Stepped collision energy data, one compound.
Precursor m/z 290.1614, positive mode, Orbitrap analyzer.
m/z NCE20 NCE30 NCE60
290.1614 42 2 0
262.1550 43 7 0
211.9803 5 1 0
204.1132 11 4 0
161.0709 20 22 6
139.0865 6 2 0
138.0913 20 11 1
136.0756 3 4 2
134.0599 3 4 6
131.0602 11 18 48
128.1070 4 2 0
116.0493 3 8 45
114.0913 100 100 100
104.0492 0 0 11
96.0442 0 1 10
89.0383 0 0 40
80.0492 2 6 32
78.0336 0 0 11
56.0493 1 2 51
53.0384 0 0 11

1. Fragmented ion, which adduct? [M+H]+
2. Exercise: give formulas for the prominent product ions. 114.0913 C6H12NO+, 80.0492 C5H6N+, 78.0336 C5H4N+, 56.0493 C3H6N+, 53.0384 C4H5+
3. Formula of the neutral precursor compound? C14H19N5O2
4. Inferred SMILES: CC1COCCN1Cc1cn(-c2ccnc(CO)c2)nn1
